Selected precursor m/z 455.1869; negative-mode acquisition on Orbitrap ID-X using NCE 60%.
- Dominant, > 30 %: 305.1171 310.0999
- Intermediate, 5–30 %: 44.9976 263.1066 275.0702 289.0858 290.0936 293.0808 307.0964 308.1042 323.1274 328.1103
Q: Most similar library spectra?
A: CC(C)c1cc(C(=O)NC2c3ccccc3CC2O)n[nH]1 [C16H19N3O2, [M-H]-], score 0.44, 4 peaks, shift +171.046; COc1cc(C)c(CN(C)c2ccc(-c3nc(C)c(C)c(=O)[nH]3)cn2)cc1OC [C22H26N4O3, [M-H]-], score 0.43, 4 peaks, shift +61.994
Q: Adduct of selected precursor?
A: [M+HCOO]-
Q: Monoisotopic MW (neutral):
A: 410.1905
Q: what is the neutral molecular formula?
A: C22H28F2O5
Q: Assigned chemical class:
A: Steroids and steroid derivatives / Hydroxysteroids
Q: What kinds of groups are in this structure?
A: ketone; alcohol; steroid-type tetracycle
Q: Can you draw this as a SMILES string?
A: CC12CC(O)C3(F)C(CC(F)C4=CC(=O)C=CC43C)C1CC(C)C2(O)C(=O)CO
